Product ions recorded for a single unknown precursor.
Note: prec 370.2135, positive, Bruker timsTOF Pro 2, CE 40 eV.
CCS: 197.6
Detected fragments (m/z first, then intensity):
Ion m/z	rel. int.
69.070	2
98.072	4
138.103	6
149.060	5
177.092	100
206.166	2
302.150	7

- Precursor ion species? [M+H]+
- Which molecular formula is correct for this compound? C21H27N3O3
- What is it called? N-[1-(1-cyclopropylethyl)-5-methyl-1H-pyrazol-3-yl]-2-(2,3-dihydro-1,4-benzodioxin-6-yl)-2-methylpropanamide
- In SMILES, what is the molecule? O=C(Nc1cc(C)n(C(C)C2CC2)n1)C(C)(C)c1ccc2c(c1)OCCO2
